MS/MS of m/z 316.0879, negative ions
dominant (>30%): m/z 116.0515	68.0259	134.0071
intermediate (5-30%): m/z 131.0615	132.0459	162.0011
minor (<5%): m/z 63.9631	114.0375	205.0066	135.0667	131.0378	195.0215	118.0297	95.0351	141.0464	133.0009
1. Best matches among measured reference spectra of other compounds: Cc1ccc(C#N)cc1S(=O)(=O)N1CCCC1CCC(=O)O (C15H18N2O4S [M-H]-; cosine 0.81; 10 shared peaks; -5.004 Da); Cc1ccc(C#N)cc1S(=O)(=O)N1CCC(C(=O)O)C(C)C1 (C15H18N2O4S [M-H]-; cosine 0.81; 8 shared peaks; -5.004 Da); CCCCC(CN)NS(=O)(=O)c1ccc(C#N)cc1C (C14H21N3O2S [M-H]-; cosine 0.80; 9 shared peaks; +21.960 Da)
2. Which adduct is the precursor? [M-H]-
3. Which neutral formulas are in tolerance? C9H18F2N3O5P (-0.1 ppm), C14H15N5O2S (+1.7 ppm), C11H14ClF2N7 (-4.9 ppm), C21H16ClN (-6.2 ppm); 56 CHNOPSFCl formulas within 10 ppm
4. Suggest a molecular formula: C14H15N5O2S
5. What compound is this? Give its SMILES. Cc1ccc(C#N)cc1S(=O)(=O)NC1CCCn2ncnc21
6. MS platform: Bruker timsTOF Pro 2
7. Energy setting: 60 eV
8. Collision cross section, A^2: 169.5
